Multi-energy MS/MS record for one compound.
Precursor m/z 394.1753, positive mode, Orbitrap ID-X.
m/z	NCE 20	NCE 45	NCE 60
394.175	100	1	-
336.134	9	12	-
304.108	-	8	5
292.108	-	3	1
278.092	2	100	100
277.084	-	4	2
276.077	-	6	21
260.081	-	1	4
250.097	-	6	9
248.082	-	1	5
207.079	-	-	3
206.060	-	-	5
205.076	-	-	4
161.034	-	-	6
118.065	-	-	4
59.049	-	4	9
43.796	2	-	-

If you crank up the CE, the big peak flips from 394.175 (C22H24N3O4+) to 278.092 (C16H12N3O2+).
Adduct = [M+H]+
Formula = C22H23N3O4
Class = Benzodiazines
Smiles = C#Cc1cccc(Nc2ncnc3cc(OCCOC)c(OCCOC)cc23)c1
Name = Erlotinib
